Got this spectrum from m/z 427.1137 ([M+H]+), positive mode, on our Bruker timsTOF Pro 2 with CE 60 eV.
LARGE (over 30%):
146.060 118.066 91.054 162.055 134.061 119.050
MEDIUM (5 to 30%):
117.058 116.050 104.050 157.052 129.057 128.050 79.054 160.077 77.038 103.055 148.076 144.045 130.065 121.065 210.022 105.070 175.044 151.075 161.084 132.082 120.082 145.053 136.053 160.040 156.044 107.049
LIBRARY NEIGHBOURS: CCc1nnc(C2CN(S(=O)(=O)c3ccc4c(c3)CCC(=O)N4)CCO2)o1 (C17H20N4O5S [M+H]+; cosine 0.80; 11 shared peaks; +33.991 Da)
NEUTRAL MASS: 426.1061
CANDIDATE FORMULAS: C19H20F2N2O5S (+0.8 ppm), C16H20FN6O3PS (+5.9 ppm), C12H29Cl2N4O4PS (+9.4 ppm), C18H20ClFN4O5 (-9.9 ppm); 274 CHNOPSFCl formulas within 10 ppm
FORMULA: C19H20F2N2O5S
SMILES: COc1cc(CCNS(=O)(=O)c2ccc3c(c2)CCC(=O)N3)ccc1OC(F)F
NAME: N-{2-[4-(difluoromethoxy)-3-methoxyphenyl]ethyl}-2-oxo-1,2,3,4-tetrahydroquinoline-6-sulfonamide
